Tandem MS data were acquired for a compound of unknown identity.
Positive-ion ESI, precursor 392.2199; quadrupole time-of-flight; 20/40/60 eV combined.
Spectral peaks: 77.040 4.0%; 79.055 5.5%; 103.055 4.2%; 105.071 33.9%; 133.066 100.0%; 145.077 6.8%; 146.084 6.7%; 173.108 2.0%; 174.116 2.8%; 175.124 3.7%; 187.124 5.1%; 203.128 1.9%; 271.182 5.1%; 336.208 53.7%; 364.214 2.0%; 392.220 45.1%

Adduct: [M+H]+
Diagnostic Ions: 77.040 = phenyl
Formula: C21H25N7O
Groups: amide, aniline nitrogen, benzene ring, pyrrolidine
Smiles: Cc1ccc(C(=O)NCC23CCCC2CN(c2ccc4nnnn4n2)C3)c(C)c1
